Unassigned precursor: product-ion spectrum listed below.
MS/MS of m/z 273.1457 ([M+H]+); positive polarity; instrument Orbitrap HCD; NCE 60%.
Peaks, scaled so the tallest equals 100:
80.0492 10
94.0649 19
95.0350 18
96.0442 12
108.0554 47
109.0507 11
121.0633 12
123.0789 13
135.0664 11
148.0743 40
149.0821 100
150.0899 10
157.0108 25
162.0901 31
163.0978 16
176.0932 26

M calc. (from [M+H]+): 273.1457 - 1.0073 = 272.1384 Da
Formula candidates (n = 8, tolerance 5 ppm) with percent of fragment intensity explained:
C13H16N6O -0.5 ppm, 94%
C13H24N2S2 +1.2 ppm, 7%
C8H16F4N6 +4.3 ppm, 6%
C12H20N2O5 +4.4 ppm, 10%
C10H17FN6O2 -4.7 ppm, 87%
Since C13H16N6O explains more fragment intensity than any rival, it was chosen (-0.5 ppm, RDBE 9).
Annotated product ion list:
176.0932 C8H10N5+, loss of C5H7NO
149.0821 C7H9N4+, loss of C6H8N2O
148.0743 C7H8N4+, loss of C6H9N2O
135.0664 C6H7N4+, loss of C7H10N2O
96.0442 C5H6NO+, loss of C8H11N5
80.0492 C5H6N+, loss of C8H11N5O
Possible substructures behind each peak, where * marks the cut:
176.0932 *N(C)c1c(C)c(C)nc2ncnn12
149.0821 *c1c(C)c(C)nc2ncnn12
148.0743 *c1c(C)c(C)nc2ncnn12
96.0442 *Cc1cc(C)on1
Final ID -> Cc1cc(CN(C)c2c(C)c(C)nc3ncnn23)no1 | C13H16N6O
